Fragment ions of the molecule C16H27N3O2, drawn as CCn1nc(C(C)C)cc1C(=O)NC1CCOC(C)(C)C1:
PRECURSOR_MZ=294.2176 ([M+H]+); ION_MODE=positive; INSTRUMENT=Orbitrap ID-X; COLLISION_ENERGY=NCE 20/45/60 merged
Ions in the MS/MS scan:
ions <- data.frame(mz_values = c(55.054, 56.049, 59.049, 67.054, 69.070, 95.085, 97.076, 109.039, 137.071, 139.123, 154.097, 155.081, 165.102, 178.098, 192.113, 208.145, 220.145, 221.139, 294.218),
  intensity_values = c(12, 5, 3, 3, 5, 8, 6, 7, 17, 4, 6, 62, 5, 8, 3, 3, 3, 4, 100))
